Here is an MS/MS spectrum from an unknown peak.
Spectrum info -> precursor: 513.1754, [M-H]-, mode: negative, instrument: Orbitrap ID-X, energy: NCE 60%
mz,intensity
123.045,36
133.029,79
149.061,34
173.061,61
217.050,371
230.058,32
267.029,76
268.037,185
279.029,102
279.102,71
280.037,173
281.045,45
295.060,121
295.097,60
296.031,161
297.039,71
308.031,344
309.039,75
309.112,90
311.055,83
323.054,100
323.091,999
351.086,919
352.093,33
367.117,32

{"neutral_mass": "514.1839", "precursor_ion": "C27H29O10-", "fragments": "351.086 C20H15O6-, 323.091 C19H15O5-, 308.031 C17H8O6-, 296.031 C16H8O6-, 295.060 C17H11O5-, 280.037 C16H8O5-, 279.029 C16H7O5-, 268.037 C15H8O5-", "formula": "C27H30O10", "rdbe": "13", "class": "Flavonoid glycosides", "np_class": "Shikimates and Phenylpropanoids; Flavonoids", "groups": "phenol; alcohol; methoxy; glycoside; benzene ring; prenyl", "name": "Baohuoside I", "smiles": "CC1OC(Oc2c(-c3ccc(OC)cc3)oc3c(CC=C(C)C)c(O)cc(O)c3c2=O)C(O)C(O)C1O"}
